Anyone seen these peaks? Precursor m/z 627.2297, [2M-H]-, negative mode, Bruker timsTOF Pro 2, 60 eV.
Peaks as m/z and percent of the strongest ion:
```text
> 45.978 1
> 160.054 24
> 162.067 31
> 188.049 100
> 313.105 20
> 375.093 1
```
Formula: C16H15FN4O2
Precursor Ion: C32H29F2N8O4-
Smiles: Cc1cc(F)ccc1NC(=O)Cc1c(C)[nH]c2ccnn2c1=O
Name: N-(4-fluoro-2-methylphenyl)-2-{5-methyl-7-oxo-4H,7H-pyrazolo[1,5-a]pyrimidin-6-yl}acetamide
